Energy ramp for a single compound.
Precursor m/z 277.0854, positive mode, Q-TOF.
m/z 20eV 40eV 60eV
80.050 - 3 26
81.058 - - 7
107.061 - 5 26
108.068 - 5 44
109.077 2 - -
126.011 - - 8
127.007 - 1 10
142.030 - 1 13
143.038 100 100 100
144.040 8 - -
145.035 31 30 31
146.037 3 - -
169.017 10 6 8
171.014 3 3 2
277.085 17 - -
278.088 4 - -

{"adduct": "[M+H]+", "fragments": "169.017 C7H6ClN2O+, 143.038 C6H8ClN2+, 127.007 C5H4ClN2+, 108.068 C6H8N2+, 107.061 C6H7N2+, 80.050 C5H6N+", "formula": "C13H13ClN4O", "smiles": "Cc1nccc(NC(=O)NCc2ccncc2)c1Cl"}
